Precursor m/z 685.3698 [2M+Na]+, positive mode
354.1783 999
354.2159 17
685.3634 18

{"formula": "C18H25N3O3", "fragments": "354.1783 C18H25N3NaO3+", "instrument": "Bruker timsTOF Pro 2", "collision_energy": "20 eV", "ccs": "263.6"}
